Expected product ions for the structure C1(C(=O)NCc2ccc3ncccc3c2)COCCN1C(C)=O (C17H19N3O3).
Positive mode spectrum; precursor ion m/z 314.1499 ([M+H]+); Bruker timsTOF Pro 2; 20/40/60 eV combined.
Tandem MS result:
MZ         I          Ion
86.0608    0.92       C4H8NO+
86.0713    0.14
115.0551   0.18
128.0735   0.32
142.0656   0.41       C10H8N+
142.0731   0.22       C6H10N2O2+
143.0720   1.00
156.0659   0.37       C7H10NO3+
183.0898   0.27
314.1491   0.17       C17H20N3O3+
